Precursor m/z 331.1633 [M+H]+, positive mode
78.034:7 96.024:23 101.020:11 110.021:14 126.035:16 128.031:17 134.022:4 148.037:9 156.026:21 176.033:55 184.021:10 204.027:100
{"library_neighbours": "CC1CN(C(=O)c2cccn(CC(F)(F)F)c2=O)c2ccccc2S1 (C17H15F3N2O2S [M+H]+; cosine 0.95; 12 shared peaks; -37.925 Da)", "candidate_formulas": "C16H21F3N2O2 (+1.5 ppm), C14H18N8O2 (+2.3 ppm), C11H22ClF3N6 (+4.1 ppm); 45 CHNOPSFCl formulas within 10 ppm", "formula": "C16H21F3N2O2", "groups": "amide; pyridine; piperidine; trifluoromethyl", "smiles": "CC1CC(C)C(C)N(C(=O)c2cccn(CC(F)(F)F)c2=O)C1", "instrument": "Bruker timsTOF Pro 2", "collision_energy": "60 eV", "ccs": "168.6"}
